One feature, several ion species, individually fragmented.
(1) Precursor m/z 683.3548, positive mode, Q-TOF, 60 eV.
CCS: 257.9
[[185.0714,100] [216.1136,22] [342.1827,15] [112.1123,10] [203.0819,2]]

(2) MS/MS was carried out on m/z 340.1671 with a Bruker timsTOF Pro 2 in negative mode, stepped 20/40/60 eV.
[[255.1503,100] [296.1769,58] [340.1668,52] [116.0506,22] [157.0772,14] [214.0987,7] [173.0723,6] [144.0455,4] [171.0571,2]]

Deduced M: 341.1738 from 683.3548 as [2M+H]+, 341.1744 from 340.1671 as [M-H]-.
Elemental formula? C19H23N3O3
Give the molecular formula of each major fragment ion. from the [M-H]- precursor, 296.1769 C18H22N3O-, 214.0987 C12H12N3O-, 173.0723 C10H9N2O-, 157.0772 C10H9N2-
Give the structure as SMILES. C1CCCC(C(=O)O)(N(C)C(=O)c2cn(-c3ccccc3)nc2C)C1
